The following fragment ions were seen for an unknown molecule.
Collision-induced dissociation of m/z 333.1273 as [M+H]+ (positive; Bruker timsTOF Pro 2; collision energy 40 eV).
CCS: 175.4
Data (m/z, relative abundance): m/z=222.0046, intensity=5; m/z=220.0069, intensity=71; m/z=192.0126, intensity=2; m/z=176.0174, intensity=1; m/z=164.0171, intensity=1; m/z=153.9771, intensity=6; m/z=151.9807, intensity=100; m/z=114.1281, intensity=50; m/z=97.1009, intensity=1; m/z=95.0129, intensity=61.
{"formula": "C17H20N2O3S", "name": "N-[2-(azocane-1-carbonyl)thiophen-3-yl]furan-3-carboxamide", "smiles": "O=C(Nc1ccsc1C(=O)N1CCCCCCC1)c1ccoc1"}
